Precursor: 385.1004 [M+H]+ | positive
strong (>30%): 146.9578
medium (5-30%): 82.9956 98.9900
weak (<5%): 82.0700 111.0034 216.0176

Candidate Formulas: C9H17ClF4N6O4 (-1.2 ppm), C15H20N4O4S2 (+1.4 ppm), C15H14F6N2O3 (+5.9 ppm), C21H15F3N2S (+6.0 ppm), C15H13ClN10O (-8.1 ppm); 180 CHNOPSFCl formulas within 10 ppm
Formula: C15H20N4O4S2
Fragments: 146.9578 C4H3O2S2+; 82.9956 C4H3S+
Groups: amide, sulfonamide, pyrrolidine, thiophene
Smiles: CC(=O)NC(C)(C)c1noc(C2CCCN2S(=O)(=O)c2cccs2)n1
Instrument: Bruker timsTOF Pro 2
Collision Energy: 60 eV
Ccs: 182.5
